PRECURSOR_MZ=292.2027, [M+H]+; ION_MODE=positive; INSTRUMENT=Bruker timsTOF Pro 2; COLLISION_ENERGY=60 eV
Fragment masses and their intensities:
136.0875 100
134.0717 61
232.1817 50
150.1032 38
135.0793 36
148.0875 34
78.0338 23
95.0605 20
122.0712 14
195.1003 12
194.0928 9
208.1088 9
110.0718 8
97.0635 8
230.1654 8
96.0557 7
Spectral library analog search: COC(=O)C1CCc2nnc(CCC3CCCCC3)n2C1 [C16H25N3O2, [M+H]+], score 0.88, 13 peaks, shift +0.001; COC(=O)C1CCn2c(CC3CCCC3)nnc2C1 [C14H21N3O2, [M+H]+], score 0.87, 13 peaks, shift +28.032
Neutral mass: 291.1947
Give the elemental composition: C16H25N3O2
Formula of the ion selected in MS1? C16H26N3O2+
Which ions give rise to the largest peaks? 232.1817 C14H22N3+; 195.1003 C9H13N3O2+; 194.0928 C9H12N3O2+; 150.1032 C8H12N3+; 148.0875 C8H10N3+; 136.0875 C7H10N3+; 134.0717 C7H8N3+; 122.0712 C6H8N3+
Write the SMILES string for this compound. COC(=O)C1CCn2c(CCC3CCCCC3)nnc2C1
